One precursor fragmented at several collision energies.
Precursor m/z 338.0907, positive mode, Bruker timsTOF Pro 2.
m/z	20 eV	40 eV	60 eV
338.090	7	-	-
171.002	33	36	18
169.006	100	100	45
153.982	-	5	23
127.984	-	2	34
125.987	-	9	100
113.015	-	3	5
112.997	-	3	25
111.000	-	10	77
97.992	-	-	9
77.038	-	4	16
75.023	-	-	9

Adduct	[M+H]+
Fragments	169.006 C8H6ClO2+; 111.000 C6H4Cl+; 77.038 C6H5+
Formula	C15H16ClN3O4
Smiles	COc1ccc(Cl)cc1C(=O)N1CC(O)CC1c1nc(C)no1
Name	(3R,5R)-1-(5-chloro-2-methoxybenzoyl)-5-(3-methyl-1,2,4-oxadiazol-5-yl)pyrrolidin-3-ol
